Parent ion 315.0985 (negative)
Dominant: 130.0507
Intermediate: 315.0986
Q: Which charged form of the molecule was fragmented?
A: [M-H]-
Q: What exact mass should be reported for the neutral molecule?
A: 316.1059
Q: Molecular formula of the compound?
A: C16H16N2O5
Q: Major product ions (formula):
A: 130.0507 C5H8NO3-
Q: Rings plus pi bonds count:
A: 10
Q: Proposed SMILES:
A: O=C(O)C1CN(C(=O)Cc2coc(-c3ccccc3)n2)CCO1
Q: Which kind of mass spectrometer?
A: Bruker timsTOF Pro 2
Q: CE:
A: stepped 20/40/60 eV
Q: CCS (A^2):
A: 189.5
